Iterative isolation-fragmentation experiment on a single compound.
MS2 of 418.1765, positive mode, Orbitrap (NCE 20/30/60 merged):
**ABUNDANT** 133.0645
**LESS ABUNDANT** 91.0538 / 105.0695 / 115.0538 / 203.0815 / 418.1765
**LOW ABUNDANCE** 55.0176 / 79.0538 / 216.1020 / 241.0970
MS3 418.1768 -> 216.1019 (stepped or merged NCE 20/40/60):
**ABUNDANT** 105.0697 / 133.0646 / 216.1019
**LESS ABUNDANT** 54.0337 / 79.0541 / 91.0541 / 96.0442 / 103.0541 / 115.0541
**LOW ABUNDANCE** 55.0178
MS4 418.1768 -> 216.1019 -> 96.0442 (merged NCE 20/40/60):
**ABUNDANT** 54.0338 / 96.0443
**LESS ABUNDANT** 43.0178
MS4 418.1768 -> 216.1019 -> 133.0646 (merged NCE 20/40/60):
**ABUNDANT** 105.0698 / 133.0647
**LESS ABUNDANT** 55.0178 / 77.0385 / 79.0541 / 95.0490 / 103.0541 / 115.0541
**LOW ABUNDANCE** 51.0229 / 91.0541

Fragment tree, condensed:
C24H24N3O4+ -(C11H10N2O2)-> C13H14NO2+ -(C8H8O)-> C5H6NO+
C24H24N3O4+ -(C11H10N2O2)-> C13H14NO2+ -(C4H5NO)-> C9H9O+
Question: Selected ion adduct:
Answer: [M+H]+
Question: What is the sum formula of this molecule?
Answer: C24H23N3O4
Question: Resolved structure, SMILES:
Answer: COc1ccccc1-c1ccc(=O)n(C2CN(C(=O)C3OCCc4ccccc43)C2)n1
